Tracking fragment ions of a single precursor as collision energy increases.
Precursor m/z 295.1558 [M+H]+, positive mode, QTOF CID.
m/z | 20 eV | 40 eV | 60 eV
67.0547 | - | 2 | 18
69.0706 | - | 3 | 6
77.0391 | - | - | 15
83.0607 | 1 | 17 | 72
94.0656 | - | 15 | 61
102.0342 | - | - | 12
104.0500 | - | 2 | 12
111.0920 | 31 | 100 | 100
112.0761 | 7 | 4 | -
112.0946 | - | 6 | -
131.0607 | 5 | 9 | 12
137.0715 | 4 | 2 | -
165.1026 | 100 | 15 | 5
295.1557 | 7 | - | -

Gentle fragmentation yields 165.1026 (C9H13N2O+) as the main ion, while stronger fragmentation makes 111.0920 (C6H11N2+) the main ion.
Q: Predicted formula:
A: C17H18N4O
Q: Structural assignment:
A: C1C(c2nc(C3CCCC3)no2)CN1c1ccccc1C#N
Q: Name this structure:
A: 2-[3-(3-cyclopentyl-1,2,4-oxadiazol-5-yl)azetidin-1-yl]benzonitrile
